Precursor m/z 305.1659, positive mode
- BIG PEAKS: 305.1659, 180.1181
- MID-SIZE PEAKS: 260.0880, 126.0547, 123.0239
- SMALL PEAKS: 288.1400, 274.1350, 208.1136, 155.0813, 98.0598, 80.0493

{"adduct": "[M+H]+", "candidate_formulas": "C17H21FN2O2 (-0.3 ppm), C7H19F3N8O2 (+1.0 ppm), C9H23ClF2N6O (-1.2 ppm), C20H20N2O (+3.5 ppm); 14 CHNOPSFCl formulas within 5 ppm", "formula": "C17H21FN2O2", "fragments": "274.1350 C17H19FO2+, 180.1181 C11H15FN+, 126.0547 C6H8NO2+, 98.0598 C5H8NO+", "smiles": "C1C(=O)NCCC1C(=O)N1CCC(Cc2ccc(F)cc2)C1", "name": "4-{3-[(4-fluorophenyl)methyl]pyrrolidine-1-carbonyl}piperidin-2-one", "instrument": "Orbitrap ID-X", "collision_energy": "NCE 20%"}
